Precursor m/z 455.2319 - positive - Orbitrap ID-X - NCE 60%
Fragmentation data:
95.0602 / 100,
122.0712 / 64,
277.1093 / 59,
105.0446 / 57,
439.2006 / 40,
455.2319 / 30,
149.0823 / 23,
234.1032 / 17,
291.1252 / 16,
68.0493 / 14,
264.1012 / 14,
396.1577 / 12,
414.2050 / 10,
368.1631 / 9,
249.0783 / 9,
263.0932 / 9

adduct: [M+H]+
formula: C25H26N8O
smiles: CCc1cc(C(N)=O)ccc1-n1nc(C(C)C)c2c(-n3cnc(-c4cnn(C)c4)c3)ccnc21
